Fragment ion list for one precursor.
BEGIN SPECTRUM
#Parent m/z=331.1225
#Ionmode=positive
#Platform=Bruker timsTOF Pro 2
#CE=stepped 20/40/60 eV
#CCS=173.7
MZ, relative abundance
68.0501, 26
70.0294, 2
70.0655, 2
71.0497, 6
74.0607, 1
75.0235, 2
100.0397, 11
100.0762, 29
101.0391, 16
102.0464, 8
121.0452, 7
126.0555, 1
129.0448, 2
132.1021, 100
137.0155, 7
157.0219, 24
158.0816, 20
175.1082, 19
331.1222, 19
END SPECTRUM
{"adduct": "[M+H]+", "formula": "C15H20ClFN2O3", "smiles": "COC1CN(C(=O)NC(C)c2c(F)cccc2Cl)CC1OC"}
